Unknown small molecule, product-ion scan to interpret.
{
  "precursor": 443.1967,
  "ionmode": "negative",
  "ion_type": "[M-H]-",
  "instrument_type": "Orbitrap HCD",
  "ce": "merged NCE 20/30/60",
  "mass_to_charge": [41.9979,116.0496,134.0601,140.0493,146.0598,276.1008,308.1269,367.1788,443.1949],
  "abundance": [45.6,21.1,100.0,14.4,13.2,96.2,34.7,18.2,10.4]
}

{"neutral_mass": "444.2049", "precursor_ion": "C27H27N2O4-", "fragments": "308.1269 C19H18NO3-; 276.1008 C18H14NO2-; 146.0598 C9H8NO-; 140.0493 C10H6N-; 134.0601 C8H8NO-; 116.0496 C8H6N-; 41.9979 CNO-", "diagnostic_ions": "41.9979 = cyanate", "formula": "C27H28N2O4", "rdbe": "15", "groups": "ester; amide; methoxy; benzene ring", "smiles": "COC(=O)C(Cc1ccccc1)NC(=O)C(Cc1ccccc1)NC(=O)c1ccc(C)cc1"}
